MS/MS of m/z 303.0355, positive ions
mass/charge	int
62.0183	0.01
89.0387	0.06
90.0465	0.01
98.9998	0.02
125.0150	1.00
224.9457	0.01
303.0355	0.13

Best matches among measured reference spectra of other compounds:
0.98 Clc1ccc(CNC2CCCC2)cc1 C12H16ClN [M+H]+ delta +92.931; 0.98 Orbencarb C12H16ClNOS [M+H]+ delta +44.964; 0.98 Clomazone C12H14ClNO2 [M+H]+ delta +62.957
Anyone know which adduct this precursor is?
[M+H]+
Neutral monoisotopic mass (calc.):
302.0281
Formula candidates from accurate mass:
C15H11ClN2OS (+0.5 ppm), C9H15FO6S2 (-3.9 ppm), C10H6ClF3N6 (-4.1 ppm); 34 CHNOPSFCl formulas within 5 ppm
What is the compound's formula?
C15H11ClN2OS
MS2 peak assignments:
125.0150 C7H6Cl+; 89.0387 C7H5+
Diagnostic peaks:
125.0150 = chlorobenzyl
Functional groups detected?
thioether; benzene ring; pyrimidine; aryl chloride
Output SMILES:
c1cccc2c(=O)nc(SCc3cccc(Cl)c3)[nH]c12
Which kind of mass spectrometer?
Orbitrap ID-X
Energy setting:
merged NCE 20/30/60
